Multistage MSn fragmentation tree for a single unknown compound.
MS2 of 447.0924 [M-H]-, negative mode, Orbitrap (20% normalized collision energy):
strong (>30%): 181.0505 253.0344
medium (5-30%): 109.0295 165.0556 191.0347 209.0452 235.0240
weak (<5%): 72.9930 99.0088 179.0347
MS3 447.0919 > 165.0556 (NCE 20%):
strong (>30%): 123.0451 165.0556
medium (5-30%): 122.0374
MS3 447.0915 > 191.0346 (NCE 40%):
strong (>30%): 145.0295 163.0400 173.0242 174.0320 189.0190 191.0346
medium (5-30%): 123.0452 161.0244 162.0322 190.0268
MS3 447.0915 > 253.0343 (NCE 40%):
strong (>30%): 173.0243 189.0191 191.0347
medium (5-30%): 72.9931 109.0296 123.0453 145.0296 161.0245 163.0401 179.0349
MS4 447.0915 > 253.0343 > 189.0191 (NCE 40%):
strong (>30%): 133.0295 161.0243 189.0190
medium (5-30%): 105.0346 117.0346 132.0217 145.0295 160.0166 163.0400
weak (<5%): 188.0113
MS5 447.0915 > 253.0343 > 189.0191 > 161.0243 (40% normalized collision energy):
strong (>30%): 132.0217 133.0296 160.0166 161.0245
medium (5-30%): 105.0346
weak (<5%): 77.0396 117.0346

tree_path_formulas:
C21H19O11- -(C12H10O8)-> C9H9O3-
C21H19O11- -(C11H12O7)-> C10H7O4-
C21H19O11- -(C10H10O4)-> C11H9O7- -(CH4O3)-> C10H5O4- -(CO)-> C9H5O3-
FORMULA	C21H20O11
NP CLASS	Shikimates and Phenylpropanoids > Phenylpropanoids (C6-C3)
NAME	Cimicifugic acid B
SMILES	COc1ccc(C=CC(=O)OC(C(=O)O)C(O)(Cc2ccc(O)c(O)c2)C(=O)O)cc1O
